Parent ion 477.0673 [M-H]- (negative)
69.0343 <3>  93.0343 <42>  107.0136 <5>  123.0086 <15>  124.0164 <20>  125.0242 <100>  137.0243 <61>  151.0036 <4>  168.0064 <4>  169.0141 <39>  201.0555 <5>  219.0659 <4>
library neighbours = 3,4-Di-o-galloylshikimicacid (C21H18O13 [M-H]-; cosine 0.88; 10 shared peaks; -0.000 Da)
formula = C21H18O13
class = Benzenoids > Benzene and substituted derivatives > Benzoic acids and derivatives
np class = Shikimates and Phenylpropanoids; Phenolic acids (C6-C1); Gallotannins
name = 3,5-Di-O-galloylshikimic acid
smiles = O=C(O)C1=CC(OC(=O)c2cc(O)c(O)c(O)c2)C(O)C(OC(=O)c2cc(O)c(O)c(O)c2)C1
reported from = Castanopsis sieboldii, Castanopsis cuspidata
instrument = Orbitrap ID-X
collision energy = NCE 60%
